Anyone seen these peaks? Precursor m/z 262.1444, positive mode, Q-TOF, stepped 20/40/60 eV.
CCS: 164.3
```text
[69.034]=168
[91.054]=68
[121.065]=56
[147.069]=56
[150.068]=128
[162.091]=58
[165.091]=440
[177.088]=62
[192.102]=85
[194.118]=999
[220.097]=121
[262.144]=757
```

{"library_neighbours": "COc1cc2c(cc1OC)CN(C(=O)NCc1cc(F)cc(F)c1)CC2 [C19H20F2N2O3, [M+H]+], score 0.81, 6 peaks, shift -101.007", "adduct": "[M+H]+", "formula": "C15H19NO3", "precursor_ion": "C15H20NO3+", "fragments": "220.097 C12H14NO3+; 194.118 C11H16NO2+; 192.102 C11H14NO2+; 165.091 C10H13O2+; 162.091 C10H12NO+; 150.068 C9H10O2+; 91.054 C7H7+; 69.034 C4H5O+", "groups": "amide, methoxy, benzene ring", "smiles": "COc1cc2c(cc1OC)CN(C(=O)C1CC1)CC2", "name": "2-cyclopropanecarbonyl-6,7-dimethoxy-1,2,3,4-tetrahydroisoquinoline"}
